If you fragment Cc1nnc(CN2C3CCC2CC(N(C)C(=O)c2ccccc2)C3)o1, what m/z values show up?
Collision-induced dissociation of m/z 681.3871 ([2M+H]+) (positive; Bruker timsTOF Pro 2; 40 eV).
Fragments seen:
341.1980 (80), 257.1656 (100), 206.1297 (4), 176.1077 (60), 105.0340 (4), 82.0654 (6)
CCS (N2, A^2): 260.8
